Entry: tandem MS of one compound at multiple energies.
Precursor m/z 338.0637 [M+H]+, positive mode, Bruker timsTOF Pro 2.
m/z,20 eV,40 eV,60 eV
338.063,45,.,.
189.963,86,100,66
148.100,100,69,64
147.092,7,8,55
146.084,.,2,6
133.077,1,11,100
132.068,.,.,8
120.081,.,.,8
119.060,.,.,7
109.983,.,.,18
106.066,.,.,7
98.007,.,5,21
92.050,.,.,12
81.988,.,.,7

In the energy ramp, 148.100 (C9H12N2+) starts as the base peak and 133.077 (C8H9N2+) ends as it.
Which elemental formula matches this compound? C14H15N3O3S2. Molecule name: 4-(4-methyl-1,2,3,4-tetrahydroquinoxaline-1-carbonyl)thiophene-2-sulfonamide. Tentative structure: CN1CCN(C(=O)c2csc(S(N)(=O)=O)c2)c2ccccc21.
